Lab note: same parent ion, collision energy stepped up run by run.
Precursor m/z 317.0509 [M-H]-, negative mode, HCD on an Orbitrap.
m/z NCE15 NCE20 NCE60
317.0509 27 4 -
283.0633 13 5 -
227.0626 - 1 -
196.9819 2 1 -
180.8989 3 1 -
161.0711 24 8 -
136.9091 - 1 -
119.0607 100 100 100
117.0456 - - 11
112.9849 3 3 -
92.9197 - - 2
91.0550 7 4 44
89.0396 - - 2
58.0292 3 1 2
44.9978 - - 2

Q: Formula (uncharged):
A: C16H15ClN2OS
Q: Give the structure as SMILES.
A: O=C(CSCc1ccc(Cl)cc1)NN=Cc1ccccc1
Q: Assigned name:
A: N'-benzylidene-2-[(4-chlorobenzyl)sulfanyl]acetohydrazide
